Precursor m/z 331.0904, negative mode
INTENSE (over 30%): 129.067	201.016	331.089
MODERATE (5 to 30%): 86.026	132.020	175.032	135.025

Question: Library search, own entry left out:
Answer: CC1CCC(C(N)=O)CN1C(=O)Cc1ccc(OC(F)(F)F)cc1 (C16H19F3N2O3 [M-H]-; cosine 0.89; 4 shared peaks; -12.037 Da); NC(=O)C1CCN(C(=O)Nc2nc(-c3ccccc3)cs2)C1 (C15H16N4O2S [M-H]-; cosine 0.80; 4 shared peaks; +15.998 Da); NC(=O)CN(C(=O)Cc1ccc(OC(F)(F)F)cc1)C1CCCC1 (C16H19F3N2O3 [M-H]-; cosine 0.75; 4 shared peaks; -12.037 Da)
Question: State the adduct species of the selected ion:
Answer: [M-H]-
Question: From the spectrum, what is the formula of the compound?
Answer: C14H15F3N2O4
Question: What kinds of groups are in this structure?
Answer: amide; benzene ring; morpholine; trifluoromethyl
Question: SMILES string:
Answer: NC(=O)C1CN(C(=O)Cc2ccc(OC(F)(F)F)cc2)CCO1
Question: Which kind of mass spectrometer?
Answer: Bruker timsTOF Pro 2
Question: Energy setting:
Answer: stepped 20/40/60 eV
Question: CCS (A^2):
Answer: 173.1
